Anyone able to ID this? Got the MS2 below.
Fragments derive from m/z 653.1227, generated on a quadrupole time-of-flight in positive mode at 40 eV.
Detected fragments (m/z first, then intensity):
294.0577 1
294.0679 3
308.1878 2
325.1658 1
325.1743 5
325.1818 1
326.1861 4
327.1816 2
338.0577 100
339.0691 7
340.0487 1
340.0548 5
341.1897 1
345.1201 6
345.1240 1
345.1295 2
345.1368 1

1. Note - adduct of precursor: [2M+Na]+
2. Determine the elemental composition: C15H13N3O3S
3. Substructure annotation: amide, benzene ring, thiophene
4. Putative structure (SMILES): n1(CC(=O)NCc2cccs2)c(-c2ccccc2)noc1=O
5. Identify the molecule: 2-(5-oxo-3-phenyl-4,5-dihydro-1,2,4-oxadiazol-4-yl)-N-[(thiophen-2-yl)methyl]acetamide
